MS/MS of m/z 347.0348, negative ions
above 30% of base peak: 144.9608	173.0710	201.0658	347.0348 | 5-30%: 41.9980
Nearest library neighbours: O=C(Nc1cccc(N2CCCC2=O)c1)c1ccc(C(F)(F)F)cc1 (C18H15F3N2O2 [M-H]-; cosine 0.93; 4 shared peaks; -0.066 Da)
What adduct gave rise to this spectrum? [M-H]-
Formula: C17H14Cl2N2O2
Molecular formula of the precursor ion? C17H13Cl2N2O2-
Is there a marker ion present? 41.9980 = cyanate
What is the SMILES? c1(C(=O)Nc2ccc(N3CCCC3=O)cc2)ccc(Cl)c(Cl)c1
Instrument: Orbitrap ID-X
Which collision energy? NCE 45
